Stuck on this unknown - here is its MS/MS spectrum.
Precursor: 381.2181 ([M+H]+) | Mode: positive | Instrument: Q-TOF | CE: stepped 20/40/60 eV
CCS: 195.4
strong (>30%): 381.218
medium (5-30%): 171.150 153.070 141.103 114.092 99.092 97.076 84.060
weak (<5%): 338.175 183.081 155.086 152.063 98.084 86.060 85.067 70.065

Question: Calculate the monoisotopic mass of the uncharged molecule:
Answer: 380.2100
Question: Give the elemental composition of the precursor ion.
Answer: C23H29N2O3+
Question: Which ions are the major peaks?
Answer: 171.150 C9H19N2O+; 153.070 C12H9+; 141.103 C7H13N2O+; 114.092 C6H12NO+; 99.092 C5H11N2+
Question: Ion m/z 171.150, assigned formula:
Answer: C9H19N2O+
Question: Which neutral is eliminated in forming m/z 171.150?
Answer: C14H10O2
Question: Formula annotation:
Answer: C23H28N2O3
Question: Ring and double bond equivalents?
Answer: 11
Question: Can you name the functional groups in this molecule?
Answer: amide, tertiary amine, benzene ring, piperazine
Question: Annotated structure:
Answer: O=C(COc1ccc(-c2ccccc2)cc1)N1CCN(CC2CCCO2)CC1
